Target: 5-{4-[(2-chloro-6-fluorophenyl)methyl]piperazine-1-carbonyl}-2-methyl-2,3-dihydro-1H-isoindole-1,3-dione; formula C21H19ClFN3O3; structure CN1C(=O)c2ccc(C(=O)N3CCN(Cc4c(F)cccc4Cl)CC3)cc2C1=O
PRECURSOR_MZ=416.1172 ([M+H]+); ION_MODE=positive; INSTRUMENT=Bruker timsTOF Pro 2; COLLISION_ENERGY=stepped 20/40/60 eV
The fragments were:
(84.0683, 2%) C4H8N2+
(103.0182, 12%) C7H3O+
(107.0295, 4%) C7H4F+
(108.0370, 2%) C7H5F+
(143.0062, 100%) C7H5ClF+
(160.0396, 6%) C9H6NO2+
(188.0349, 23%) C10H6NO3+
(257.0917, 6%) C14H13N2O3+
(373.0760, 2%) C19H15ClFN2O3+
(416.1177, 50%) C21H20ClFN3O3+
Collision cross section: 203.7
